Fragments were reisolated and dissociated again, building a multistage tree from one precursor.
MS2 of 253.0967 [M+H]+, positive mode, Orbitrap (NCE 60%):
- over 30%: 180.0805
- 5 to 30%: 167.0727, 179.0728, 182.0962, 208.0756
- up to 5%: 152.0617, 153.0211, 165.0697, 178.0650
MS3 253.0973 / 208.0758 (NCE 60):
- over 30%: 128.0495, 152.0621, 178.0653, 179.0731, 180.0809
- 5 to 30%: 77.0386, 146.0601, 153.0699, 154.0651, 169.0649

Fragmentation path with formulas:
C15H13N2O2+, minus CH3NO gives C14H10NO+
Formula	C15H12N2O2
Class	Dibenzazepines
Smiles	NC(=O)N1c2ccccc2CC(=O)c2ccccc21
Name	Oxcarbazepine
